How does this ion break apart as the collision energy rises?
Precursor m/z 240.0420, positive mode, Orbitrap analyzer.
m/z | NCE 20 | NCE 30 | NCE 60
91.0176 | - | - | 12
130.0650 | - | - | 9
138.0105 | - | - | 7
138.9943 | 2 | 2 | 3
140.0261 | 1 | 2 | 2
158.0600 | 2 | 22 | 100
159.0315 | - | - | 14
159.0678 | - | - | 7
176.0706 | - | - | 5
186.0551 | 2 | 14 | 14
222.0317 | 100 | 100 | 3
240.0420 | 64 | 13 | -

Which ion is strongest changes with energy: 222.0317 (C11H9ClNO2+) at the low end, 158.0600 (C10H8NO+) at the high end.
Determine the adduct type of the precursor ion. [M+H]+. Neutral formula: C11H10ClNO3. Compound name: 4-chloro-3-(2-oxopyrrolidin-1-yl)benzoic Acid. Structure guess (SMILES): O=C(O)c1ccc(Cl)c(N2CCCC2=O)c1.
